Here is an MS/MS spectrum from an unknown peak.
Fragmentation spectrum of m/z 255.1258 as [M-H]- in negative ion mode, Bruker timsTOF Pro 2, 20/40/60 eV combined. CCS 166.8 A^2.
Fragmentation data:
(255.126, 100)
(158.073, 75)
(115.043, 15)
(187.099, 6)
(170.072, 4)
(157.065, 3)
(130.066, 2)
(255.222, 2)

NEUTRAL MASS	256.1324
PRECURSOR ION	C14H15N4O-
FORMULA	C14H16N4O
RDBE	9
SMILES	O=C(NCCc1nc(-c2ccccc2)n[nH]1)C1CC1
